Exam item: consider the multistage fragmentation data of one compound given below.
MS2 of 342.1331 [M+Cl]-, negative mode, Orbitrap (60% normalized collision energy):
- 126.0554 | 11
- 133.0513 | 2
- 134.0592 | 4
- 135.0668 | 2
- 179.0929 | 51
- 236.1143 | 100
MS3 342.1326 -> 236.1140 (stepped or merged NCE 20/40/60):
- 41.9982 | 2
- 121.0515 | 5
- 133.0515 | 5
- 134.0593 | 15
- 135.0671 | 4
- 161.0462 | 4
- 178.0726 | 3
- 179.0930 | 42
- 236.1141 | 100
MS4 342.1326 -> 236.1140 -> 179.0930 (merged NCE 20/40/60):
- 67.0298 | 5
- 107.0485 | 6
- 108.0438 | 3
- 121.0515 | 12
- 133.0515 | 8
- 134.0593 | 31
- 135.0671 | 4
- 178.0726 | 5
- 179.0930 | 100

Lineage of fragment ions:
C14H21ClN5O3- -(C4H7ClO)-> C10H14N5O2- -(C2H3NO)-> C8H11N4O-
Anyone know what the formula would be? C14H21N5O3
Deduced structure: C(CC)C(=O)NCC(=O)Nc1cnc(N2CCOCC2)nc1
